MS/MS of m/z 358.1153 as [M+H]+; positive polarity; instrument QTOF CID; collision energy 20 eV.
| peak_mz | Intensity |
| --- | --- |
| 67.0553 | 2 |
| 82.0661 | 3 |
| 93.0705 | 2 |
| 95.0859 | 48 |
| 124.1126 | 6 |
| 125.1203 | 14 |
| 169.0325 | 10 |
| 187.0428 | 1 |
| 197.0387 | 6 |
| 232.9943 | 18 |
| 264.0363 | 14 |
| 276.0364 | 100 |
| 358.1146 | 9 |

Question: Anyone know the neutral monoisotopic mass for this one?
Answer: 357.1069
Question: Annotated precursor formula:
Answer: C16H24NO4S2+
Question: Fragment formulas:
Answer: 276.0364 C10H14NO4S2+, 264.0363 C9H14NO4S2+, 232.9943 C8H9O4S2+, 125.1203 C8H15N+, 95.0859 C7H11+
Question: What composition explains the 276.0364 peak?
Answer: C10H14NO4S2+
Question: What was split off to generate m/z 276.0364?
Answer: C6H10
Question: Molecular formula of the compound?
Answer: C16H23NO4S2
Question: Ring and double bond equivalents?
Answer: 6
Question: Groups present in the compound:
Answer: sulfonamide, benzene ring
Question: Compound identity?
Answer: N-[(cyclohex-3-en-1-yl)methyl]-5-methanesulfonyl-N,2-dimethylbenzene-1-sulfonamide
Question: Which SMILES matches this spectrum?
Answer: O=S(C)(=O)c1ccc(C)c(S(=O)(=O)N(C)CC2CC=CCC2)c1
